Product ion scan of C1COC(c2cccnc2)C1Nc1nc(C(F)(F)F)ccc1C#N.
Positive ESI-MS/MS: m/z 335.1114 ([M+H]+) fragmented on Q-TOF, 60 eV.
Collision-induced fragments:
77.0394,21  79.0428,19  80.0502,82  91.0549,20  92.0502,50  93.0578,80  103.0550,45  108.0450,48 [C6H6NO+]  110.0608,100 [C6H8NO+]  118.0653,41 [C8H8N+]
120.0452,27 [C7H6NO+]  120.0811,24 [C8H10N+]  121.0654,19 [C8H9O+]  130.0660,59  131.0499,48 [C9H7O+]  148.0766,72 [C9H10NO+]  171.0175,36 [C7H2F3N2+]  186.0464,18 [C10H5FN3+]  206.0529,23 [C10H6F2N3+]  226.0585,19 [C10H7F3N3+]
CCS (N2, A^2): 171.8
